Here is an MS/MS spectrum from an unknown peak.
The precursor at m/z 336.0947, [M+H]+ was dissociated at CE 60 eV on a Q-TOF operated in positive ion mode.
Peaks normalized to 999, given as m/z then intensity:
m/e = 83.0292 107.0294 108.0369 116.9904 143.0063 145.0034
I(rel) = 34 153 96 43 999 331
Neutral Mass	335.0871
Fragments	143.0063 C7H5ClF+, 108.0369 C7H5F+, 107.0294 C7H4F+
Formula	C13H19ClFN3O2S
Smiles	c1ccc(F)c(CN2CCCC(CNS(N)(=O)=O)C2)c1Cl
